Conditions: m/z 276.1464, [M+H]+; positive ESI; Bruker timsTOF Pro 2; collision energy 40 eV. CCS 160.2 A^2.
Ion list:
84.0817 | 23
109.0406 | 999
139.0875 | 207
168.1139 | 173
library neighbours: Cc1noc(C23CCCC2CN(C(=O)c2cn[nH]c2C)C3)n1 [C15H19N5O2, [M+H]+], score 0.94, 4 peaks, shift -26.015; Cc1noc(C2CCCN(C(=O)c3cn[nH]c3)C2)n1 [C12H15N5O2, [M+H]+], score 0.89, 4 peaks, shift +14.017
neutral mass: 275.1382
candidate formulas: C10H18FN5O3 (-0.9 ppm), C11H22N3O3P (-2.7 ppm), C13H17N5O2 (+3.3 ppm), C8H15F2N9 (-9.9 ppm); 13 CHNOPSFCl formulas within 10 ppm
formula: C13H17N5O2
diagnostic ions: 84.0817 = tetrahydropyridinium (piperidine type)
smiles: Cc1noc(C2CCCN(C(=O)c3cn[nH]c3C)C2)n1
